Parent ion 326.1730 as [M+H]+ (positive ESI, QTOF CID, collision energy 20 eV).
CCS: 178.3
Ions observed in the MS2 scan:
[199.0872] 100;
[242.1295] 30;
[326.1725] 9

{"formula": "C16H19N7O", "smiles": "CC(NC(=O)c1ccn(CCc2ccccc2)n1)c1nnnn1C"}
